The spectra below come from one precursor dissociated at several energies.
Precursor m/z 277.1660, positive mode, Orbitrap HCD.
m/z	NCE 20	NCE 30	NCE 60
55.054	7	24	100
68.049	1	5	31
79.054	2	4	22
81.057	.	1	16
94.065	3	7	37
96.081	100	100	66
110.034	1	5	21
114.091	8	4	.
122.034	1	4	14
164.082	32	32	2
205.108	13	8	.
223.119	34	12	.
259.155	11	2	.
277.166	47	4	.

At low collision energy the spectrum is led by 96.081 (C6H10N+); at high energy, 55.054 (C4H7+) takes over.
Adduct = [M+H]+
Formula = C14H20N4O2
Smiles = O=C(Nc1cnn(CC2CC2)c1)N1CC(O)C2(CC2)C1
